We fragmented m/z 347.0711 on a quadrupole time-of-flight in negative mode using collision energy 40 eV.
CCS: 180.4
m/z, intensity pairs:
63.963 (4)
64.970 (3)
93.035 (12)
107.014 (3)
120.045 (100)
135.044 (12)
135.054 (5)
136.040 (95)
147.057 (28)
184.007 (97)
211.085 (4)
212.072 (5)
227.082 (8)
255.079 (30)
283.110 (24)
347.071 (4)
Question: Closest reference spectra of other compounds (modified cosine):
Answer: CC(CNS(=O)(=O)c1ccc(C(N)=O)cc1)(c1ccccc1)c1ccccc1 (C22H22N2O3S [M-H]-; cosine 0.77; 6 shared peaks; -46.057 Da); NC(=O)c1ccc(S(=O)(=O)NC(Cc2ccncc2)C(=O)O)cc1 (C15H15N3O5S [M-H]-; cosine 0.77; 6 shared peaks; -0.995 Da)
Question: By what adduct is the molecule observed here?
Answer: [M-H]-
Question: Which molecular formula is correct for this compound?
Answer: C16H16N2O5S
Question: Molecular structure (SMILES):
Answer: NC(=O)c1ccc(S(=O)(=O)NCc2ccc3c(c2)OCCO3)cc1
